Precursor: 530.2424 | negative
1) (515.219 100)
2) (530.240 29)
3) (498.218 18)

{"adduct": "[M-H]-", "formula": "C29H34ClN7O", "fragments": "515.219 C28H30ClN7O-, 498.218 C28H29ClN7-", "neutral_losses": "CH3 (a methyl radical) to 515.219, CH4O (methanol) to 498.218", "smiles": "COc1cc(N2CCC(N3CCN(C)CC3)CC2)ccc1Nc1ncc(Cl)c(-c2c[nH]c3ccccc23)n1", "name": "HG-14-10-04", "instrument": "Orbitrap ID-X", "collision_energy": "NCE 45%"}
